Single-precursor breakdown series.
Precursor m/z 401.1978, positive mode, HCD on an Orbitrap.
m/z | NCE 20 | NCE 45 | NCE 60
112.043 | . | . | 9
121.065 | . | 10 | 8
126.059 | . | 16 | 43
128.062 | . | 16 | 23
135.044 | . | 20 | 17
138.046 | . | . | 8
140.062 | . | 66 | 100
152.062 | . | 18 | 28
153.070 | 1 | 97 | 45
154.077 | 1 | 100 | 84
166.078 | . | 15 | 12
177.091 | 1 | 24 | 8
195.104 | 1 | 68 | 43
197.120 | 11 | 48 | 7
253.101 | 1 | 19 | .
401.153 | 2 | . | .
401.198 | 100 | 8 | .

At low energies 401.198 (C21H26FN4O3+) dominates the spectrum; 140.062 (C6H7FN3+) does so at high energies.
Adduct	[M+H]+
Fragments	197.120 C9H14FN4+, 195.104 C9H12FN4+, 177.091 C11H13O2+, 166.078 C8H9FN3+, 154.077 C7H9FN3+, 152.062 C7H7FN3+, 140.062 C6H7FN3+, 135.044 C8H7O2+
Formula	C21H25FN4O3
Smiles	Cc1ncnc(N2CCN(C(=O)COc3cccc4c3OC(C)(C)C4)CC2)c1F
